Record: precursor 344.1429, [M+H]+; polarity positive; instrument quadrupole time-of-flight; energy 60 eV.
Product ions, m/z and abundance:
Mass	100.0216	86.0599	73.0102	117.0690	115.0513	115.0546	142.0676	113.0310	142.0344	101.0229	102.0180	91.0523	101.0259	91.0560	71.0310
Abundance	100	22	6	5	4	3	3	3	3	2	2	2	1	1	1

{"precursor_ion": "C18H22N3O2S+", "formula": "C18H21N3O2S", "rdbe": "10", "smiles": "C(=O)(NCC1Cc2ccccc21)N1CCOCC1c1nc(C)cs1"}
